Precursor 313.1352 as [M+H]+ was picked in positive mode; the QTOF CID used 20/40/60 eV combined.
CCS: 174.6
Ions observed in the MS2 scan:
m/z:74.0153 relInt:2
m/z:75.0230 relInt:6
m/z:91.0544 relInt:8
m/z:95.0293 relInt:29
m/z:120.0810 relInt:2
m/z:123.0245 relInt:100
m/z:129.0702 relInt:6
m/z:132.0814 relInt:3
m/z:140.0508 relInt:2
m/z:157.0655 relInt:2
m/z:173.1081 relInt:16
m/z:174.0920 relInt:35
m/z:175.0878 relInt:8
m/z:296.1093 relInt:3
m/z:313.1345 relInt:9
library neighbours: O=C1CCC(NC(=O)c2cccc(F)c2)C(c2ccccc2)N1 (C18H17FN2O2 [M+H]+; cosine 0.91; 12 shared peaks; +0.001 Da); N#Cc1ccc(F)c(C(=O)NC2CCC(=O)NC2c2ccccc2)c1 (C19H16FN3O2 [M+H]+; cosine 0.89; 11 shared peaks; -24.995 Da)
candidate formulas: C20H21ClO (-0.5 ppm), C18H17FN2O2 (+1.7 ppm), C15H18F2N2O3 (-2.0 ppm), C8H15F3N8O2 (+2.9 ppm); 39 CHNOPSFCl formulas within 10 ppm
formula: C18H17FN2O2
precursor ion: C18H18FN2O2+
fragments: 123.0245 C7H4FO+, 95.0293 C6H4F+, 91.0544 C7H7+
rdbe: 11
groups: amide; lactam; benzene ring; aryl fluoride
smiles: O=C1CCC(NC(=O)c2ccccc2F)C(c2ccccc2)N1
